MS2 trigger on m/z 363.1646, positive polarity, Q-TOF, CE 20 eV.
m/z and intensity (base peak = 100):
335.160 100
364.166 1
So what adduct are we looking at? [M+Na]+
What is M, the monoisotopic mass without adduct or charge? 340.1760
Which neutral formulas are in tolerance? C21H22F2N2 (+0.8 ppm), C16H20N8O (-1.8 ppm), C13H29FN4OS2 (-3.8 ppm), C19H24N4S (+9.4 ppm); 40 CHNOPSFCl formulas within 10 ppm
What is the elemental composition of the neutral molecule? C16H20N8O
Anyone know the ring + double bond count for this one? 11
Substructures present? amide, alkyne
Output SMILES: C#CCCC1(CCC(=O)NCc2nnc3ccc(N(C)C)nn23)N=N1
